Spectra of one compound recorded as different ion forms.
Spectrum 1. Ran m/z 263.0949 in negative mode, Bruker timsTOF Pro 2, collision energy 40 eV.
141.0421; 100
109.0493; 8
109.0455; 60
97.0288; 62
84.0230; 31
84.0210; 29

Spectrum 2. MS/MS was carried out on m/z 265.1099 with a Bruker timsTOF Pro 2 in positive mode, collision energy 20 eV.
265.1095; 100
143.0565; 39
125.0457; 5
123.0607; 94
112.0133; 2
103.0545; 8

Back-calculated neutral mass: 264.1022 from 263.0949 as [M-H]-, 264.1026 from 265.1099 as [M+H]+.
FORMULA	C12H13FN4O2
FRAGMENTS	from the [M+H]+ precursor, 143.0565 C4H7N4O2+, 125.0457 C4H5N4O+, 123.0607 C8H8F+, 103.0545 C8H7+
SMILES	CN(CCc1ccccc1F)C(=O)c1nc(=O)[nH][nH]1
NAME	N-[2-(2-fluorophenyl)ethyl]-N-methyl-5-oxo-2,5-dihydro-1H-1,2,4-triazole-3-carboxamide
